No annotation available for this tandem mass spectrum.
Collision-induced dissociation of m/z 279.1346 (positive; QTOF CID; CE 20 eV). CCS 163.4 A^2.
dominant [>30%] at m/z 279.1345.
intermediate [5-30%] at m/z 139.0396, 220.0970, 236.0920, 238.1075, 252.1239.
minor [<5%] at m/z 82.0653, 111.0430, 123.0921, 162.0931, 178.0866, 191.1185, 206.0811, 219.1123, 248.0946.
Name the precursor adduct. [M+H-CH3OH]+
Molecular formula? C15H22N2O5
Resolved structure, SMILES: CNC(=O)C1(COC)CCCN1C(=O)c1ccc(COC)o1
